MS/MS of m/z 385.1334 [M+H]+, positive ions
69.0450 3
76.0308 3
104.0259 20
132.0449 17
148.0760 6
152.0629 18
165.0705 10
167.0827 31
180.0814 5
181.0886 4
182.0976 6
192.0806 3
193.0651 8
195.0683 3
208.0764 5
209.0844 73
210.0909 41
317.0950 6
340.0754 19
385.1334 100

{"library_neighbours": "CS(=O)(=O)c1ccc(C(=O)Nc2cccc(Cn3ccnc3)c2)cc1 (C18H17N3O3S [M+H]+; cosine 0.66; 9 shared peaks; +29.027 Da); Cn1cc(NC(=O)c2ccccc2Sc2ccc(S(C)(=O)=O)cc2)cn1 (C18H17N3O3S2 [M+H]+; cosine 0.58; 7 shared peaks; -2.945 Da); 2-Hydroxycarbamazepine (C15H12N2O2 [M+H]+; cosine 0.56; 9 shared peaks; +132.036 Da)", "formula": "C19H20N4O3S", "precursor_ion": "C19H21N4O3S+", "name": "4-(dimethylsulfamoyl)-N-{3-[(1H-imidazol-1-yl)methyl]phenyl}benzamide", "smiles": "CN(C)S(=O)(=O)c1ccc(C(=O)Nc2cccc(Cn3ccnc3)c2)cc1", "instrument": "Bruker timsTOF Pro 2", "collision_energy": "20/40/60 eV combined", "ccs": "182.3"}
